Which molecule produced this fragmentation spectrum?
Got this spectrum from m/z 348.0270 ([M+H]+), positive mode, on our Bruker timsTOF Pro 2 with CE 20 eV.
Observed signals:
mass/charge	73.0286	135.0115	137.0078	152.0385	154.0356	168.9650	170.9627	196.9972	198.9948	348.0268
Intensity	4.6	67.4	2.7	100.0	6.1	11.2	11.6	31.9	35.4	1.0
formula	C13H18BrNO3S
smiles	CC(C)(NC(=O)CCS(C)(=O)=O)c1ccccc1Br
